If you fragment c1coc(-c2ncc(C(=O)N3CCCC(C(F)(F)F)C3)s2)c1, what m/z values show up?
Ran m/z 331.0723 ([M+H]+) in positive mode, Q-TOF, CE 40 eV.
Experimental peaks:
97.0453 12
110.9906 13
117.0520 21
124.0219 11
137.0579 10
150.0018 12
152.0170 12
152.0690 9
176.0327 6
177.9965 6
180.0121 11
180.0639 12
204.0641 24
303.0780 31
331.0729 100
Ion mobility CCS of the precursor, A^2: 169.1
